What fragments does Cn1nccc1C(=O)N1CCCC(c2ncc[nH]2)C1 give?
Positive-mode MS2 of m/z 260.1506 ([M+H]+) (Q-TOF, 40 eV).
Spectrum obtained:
m/z,rel. int.,Annotation
178.0977,13,C9H12N3O+
135.0921,14,C8H11N2+
133.0763,3,C8H9N2+
122.0842,3,C7H10N2+
121.0763,3,C7H9N2+
120.0684,3,C7H8N2+
109.0400,100,C5H5N2O+
81.0452,5,C4H5N2+
Collision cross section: 159.2
